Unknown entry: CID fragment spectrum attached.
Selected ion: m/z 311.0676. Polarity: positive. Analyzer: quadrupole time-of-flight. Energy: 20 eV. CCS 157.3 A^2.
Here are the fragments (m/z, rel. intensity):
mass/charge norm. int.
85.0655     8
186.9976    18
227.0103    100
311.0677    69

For [M+H]+ the neutral molecule weighs 311.0676 - 1.0073 = 310.0603.
formula_candidates=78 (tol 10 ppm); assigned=C11H13F3N2O3S; error=+1.4 ppm; rdbe=5
What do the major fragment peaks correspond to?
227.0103 C6H6F3N2O2S+, loss of C5H8O
186.9976 C6H4FN2O2S+, loss of C5H10F2O
85.0655 C5H9O+, loss of C6H5F3N2O2S
What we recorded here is N-(3-methyloxolan-3-yl)-2-(trifluoromethyl)pyridine-3-sulfonamide, with formula C11H13F3N2O3S and SMILES CC1(NS(=O)(=O)c2cccnc2C(F)(F)F)CCOC1.
